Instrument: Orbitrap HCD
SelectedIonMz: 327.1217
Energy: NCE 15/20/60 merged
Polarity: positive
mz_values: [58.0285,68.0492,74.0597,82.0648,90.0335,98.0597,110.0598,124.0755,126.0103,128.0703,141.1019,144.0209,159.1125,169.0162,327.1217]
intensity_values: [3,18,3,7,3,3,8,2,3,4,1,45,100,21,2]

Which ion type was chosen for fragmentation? [M+H]+. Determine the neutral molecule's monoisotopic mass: 326.1146. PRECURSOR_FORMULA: C14H20ClN4O3+. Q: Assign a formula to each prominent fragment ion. 169.0162 C7H6ClN2O+; 159.1125 C7H15N2O2+; 68.0492 C4H6N+. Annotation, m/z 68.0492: C4H6N+. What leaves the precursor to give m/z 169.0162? C7H14N2O2. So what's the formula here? C14H19ClN4O3. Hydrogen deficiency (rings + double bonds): 7. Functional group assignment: amide, alcohol, urea, pyridine, pyrrolidine, aryl chloride. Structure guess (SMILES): CNC(=O)CC1CN(C(=O)NCc2ncccc2Cl)CC1O.
